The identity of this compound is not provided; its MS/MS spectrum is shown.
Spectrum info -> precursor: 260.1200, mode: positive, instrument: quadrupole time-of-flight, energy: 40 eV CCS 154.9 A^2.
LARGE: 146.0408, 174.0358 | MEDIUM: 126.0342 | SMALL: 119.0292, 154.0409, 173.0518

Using [M+H]+, the arithmetic 260.1200 - 1.0073 gives 259.1127 Da for M.
We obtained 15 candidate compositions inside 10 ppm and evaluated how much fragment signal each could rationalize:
C11H15F2N3O2 -2.0 ppm, 96%
C14H14FN3O +2.4 ppm, 100%
C6H18FN5O3S +5.0 ppm, 95%
C17H13N3 +6.9 ppm, 61%
Consensus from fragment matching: C14H14FN3O (+2.4 ppm error, RDBE 9).
Explained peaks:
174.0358 C10H5FNO+, loss of C4H10N2
146.0408 C9H5FN+, loss of C5H10N2O
126.0342 C9H4N+, loss of C5H11FN2O
Structural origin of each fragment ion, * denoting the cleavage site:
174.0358 *C(=O)c1cc(F)cc2cccnc12
146.0408 *c1cc(F)cc2cccnc12
126.0342 *c1cc(*)c2ncccc2c1
Compound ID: 6-fluoro-8-(piperazine-1-carbonyl)quinoline; molecular formula C14H14FN3O; SMILES C1CN(C(=O)c2cc(F)cc3cccnc23)CCN1
